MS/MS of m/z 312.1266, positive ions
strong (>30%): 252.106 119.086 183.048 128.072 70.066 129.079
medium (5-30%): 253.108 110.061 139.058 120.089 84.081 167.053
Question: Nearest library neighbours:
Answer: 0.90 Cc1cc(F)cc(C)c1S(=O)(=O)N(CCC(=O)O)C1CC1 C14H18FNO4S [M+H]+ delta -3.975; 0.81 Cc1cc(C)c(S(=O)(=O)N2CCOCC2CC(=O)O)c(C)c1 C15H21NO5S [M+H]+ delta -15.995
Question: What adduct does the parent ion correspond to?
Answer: [M+H]+
Question: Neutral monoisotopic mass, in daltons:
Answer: 311.1191
Question: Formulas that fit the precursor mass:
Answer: C15H21NO4S (+0.6 ppm), C10H22ClN5O2S (+3.4 ppm), C9H22N5O3PS (+3.9 ppm); 35 CHNOPSFCl formulas within 10 ppm
Question: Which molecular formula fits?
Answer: C15H21NO4S
Question: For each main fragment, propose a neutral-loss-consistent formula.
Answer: 252.106 C13H18NO2S+; 183.048 C9H11O2S+; 128.072 C6H10NO2+; 119.086 C9H11+; 70.066 C4H8N+
Question: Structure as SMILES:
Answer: Cc1cc(C)c(S(=O)(=O)N(CCC(=O)O)C2CC2)c(C)c1
Question: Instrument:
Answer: Bruker timsTOF Pro 2
Question: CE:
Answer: 20 eV
Question: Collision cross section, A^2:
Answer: 162.3
